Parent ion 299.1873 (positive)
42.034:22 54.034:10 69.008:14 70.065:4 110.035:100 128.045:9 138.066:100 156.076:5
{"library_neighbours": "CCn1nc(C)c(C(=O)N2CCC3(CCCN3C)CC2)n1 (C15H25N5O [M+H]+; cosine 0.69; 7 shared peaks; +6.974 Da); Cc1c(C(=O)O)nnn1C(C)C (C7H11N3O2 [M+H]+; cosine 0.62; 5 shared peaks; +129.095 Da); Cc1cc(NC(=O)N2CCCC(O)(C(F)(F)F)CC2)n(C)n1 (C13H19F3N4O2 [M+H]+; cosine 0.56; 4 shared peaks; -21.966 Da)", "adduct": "[M+H]+", "candidate_formulas": "C9H24ClFN8 (+1.3 ppm), C17H22N4O (+2.2 ppm), C17H30S2 (+3.8 ppm), C9H26N6O3S (+4.4 ppm); 8 CHNOPSFCl formulas within 5 ppm", "formula": "C17H22N4O", "fragments": "138.066 C6H8N3O+, 110.035 C4H4N3O+, 70.065 C4H8N+, 54.034 C3H4N+, 42.034 C2H4N+", "smiles": "CCn1nc(C)c(C(=O)N2CCCCCc3ccccc32)n1", "name": "1-(2-ethyl-5-methyl-2H-1,2,3-triazole-4-carbonyl)-1,2,3,4,5,6-hexahydro-1-benzazocine", "instrument": "Orbitrap ID-X", "collision_energy": "NCE 60%"}
